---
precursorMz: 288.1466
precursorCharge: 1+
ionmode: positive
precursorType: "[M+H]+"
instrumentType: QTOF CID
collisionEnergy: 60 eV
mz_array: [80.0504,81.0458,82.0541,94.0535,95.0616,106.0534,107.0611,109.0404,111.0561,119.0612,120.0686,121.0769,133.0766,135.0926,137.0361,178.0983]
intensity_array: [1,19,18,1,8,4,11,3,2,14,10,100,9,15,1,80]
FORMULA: C14H17N5O2
PRECURSOR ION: C14H18N5O2+
RDBE: 9
SMILES: COc1ccc(C(=O)NCC2CCc3nccn3C2)nn1
